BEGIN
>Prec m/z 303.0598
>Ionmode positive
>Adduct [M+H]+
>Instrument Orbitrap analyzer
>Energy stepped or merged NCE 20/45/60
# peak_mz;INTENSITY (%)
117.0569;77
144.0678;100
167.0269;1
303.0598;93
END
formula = C15H11FN2O2S
fragments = 144.0678 C9H8N2+
rdbe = 11
groups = sulfonamide, benzene ring, pyridine, aryl fluoride
smiles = O=S(=O)(Nc1cnc2ccccc2c1)c1ccc(F)cc1
name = 4-FLUORO-N-(QUINOLIN-3-YL)BENZENESULFONAMIDE
